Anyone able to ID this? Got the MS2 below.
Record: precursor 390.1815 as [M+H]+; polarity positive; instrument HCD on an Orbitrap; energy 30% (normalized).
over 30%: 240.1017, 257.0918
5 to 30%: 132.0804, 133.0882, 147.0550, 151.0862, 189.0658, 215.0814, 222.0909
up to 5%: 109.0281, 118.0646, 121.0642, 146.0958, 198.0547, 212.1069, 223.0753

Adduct [M+H]+ -> M = 390.1815 - 1.0073 = 389.1742 Da
A 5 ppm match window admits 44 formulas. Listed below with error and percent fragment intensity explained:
C23H23N3O3 +0.7 ppm, 100%
C16H23N9OS -1.0 ppm, 99%
C20H24FN3O4 -2.2 ppm, 100%
C18H24ClN7O +2.9 ppm, 99%
C17H24N7O2P +3.4 ppm, 100%
Candidate C23H23N3O3 preferred (+0.7 ppm, RDBE 14); candidates such as C20H24FN3O4 achieve the same coverage only with more heteroatom kinds.
Annotated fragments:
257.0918 C14H13N2O3+, loss of C9H11N
240.1017 C15H14NO2+, loss of C8H10N2O
215.0814 C12H11N2O2+, loss of C11H13NO
133.0882 C9H11N+, loss of C14H13N2O3
132.0804 C9H10N+, loss of C14H14N2O3
Assign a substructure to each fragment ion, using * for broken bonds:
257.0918 *Cc1occc1C(=O)Nc1ccc(NC(C)=O)cc1
240.1017 *C(=O)c1ccoc1CN1c2ccccc2CC1C
215.0814 *Cc1occc1C(=O)Nc1ccc(N*)cc1
133.0882 *N1c2ccccc2CC1C
Spectrum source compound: CC(=O)Nc1ccc(NC(=O)c2ccoc2CN2c3ccccc3CC2C)cc1, C23H23N3O3.
